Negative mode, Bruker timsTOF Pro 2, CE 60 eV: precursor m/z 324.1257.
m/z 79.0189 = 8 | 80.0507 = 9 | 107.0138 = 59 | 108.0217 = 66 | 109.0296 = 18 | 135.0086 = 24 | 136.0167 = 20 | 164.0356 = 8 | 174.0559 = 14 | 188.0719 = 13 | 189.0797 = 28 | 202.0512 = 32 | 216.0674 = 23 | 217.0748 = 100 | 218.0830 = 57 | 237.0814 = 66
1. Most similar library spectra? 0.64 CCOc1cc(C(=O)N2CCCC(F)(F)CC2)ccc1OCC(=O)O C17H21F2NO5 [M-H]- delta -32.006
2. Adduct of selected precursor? [M-H]-
3. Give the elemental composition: C16H20FNO5
4. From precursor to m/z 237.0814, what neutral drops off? C4H7O2
5. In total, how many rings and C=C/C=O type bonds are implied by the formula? 7
6. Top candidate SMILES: CCOc1cc(C(=O)N2CC(C)C(F)C2)ccc1OCC(=O)O
